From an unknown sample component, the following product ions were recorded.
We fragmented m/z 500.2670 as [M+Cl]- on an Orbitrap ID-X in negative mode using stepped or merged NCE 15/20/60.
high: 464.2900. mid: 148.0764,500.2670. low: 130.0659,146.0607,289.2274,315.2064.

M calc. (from [M+Cl]-): 500.2670 - 34.9694 = 465.2976 Da
Elemental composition C28H39N3O3 (-3.3 ppm, RDBE 11), picked from 31 formulas within 5 ppm.
Sub-formulas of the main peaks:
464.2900 C28H38N3O3-, loss of hydrogen chloride (ClH)
315.2064 C19H27N2O2-, loss of C9H12ClNO
148.0764 C9H10NO-, loss of C19H29ClN2O2
146.0607 C9H8NO-, loss of C19H31ClN2O2
The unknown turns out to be JDTic; its formula is C28H39N3O3 and its SMILES is CC(C)C(CN1CCC(C)(c2cccc(O)c2)C(C)C1)NC(=O)C1Cc2ccc(O)cc2CN1.
